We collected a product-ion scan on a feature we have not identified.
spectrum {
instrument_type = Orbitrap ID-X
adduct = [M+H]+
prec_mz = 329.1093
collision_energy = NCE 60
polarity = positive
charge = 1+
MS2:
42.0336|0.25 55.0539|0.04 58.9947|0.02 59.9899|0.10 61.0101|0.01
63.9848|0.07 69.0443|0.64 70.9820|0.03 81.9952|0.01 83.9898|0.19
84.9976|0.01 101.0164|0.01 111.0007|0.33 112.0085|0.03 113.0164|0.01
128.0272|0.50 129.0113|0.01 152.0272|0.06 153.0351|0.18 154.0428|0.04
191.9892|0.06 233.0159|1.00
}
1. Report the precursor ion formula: C13H21N4O2S2+
2. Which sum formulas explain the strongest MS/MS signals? 233.0159 C6H9N4O2S2+, 153.0351 C6H7N3S+, 83.9898 C3H2NS+, 59.9899 CH2NS+, 42.0336 C2H4N+
3. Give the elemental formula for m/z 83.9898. C3H2NS+
4. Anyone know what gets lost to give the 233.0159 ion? C7H12
5. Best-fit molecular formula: C13H20N4O2S2
6. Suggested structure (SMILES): Cc1nn2c(S(=O)(=O)NC3CCCCCC3)c(C)nc2s1
